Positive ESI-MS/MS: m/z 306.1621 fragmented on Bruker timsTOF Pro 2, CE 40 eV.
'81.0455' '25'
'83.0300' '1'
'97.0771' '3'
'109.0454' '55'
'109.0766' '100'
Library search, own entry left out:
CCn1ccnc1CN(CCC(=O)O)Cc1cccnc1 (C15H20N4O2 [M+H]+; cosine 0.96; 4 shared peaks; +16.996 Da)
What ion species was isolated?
[M+H]+
What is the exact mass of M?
305.1540
Candidate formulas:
C8H22ClF2N7O (+1.9 ppm), C16H20FN3O2 (+2.8 ppm), C9H17F2N9O (+7.9 ppm); 22 CHNOPSFCl formulas within 10 ppm
What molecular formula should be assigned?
C16H20FN3O2
Resolved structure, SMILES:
CCn1ccnc1CN(CCC(=O)O)Cc1ccc(F)cc1
